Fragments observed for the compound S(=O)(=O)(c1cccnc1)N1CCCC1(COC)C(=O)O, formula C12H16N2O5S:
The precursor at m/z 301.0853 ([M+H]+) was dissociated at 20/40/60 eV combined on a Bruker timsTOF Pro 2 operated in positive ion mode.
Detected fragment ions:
mass/charge	I(rel)	Annotation
79.042	26	C5H5N+
80.049	26	C5H6N+
96.045	11	C5H6NO+
112.076	32	C6H10NO+
144.012	10	C5H6NO2S+
158.082	50	C7H12NO3+
255.080	16	C11H15N2O3S+
301.086	100	C12H17N2O5S+
Collision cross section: 163.0
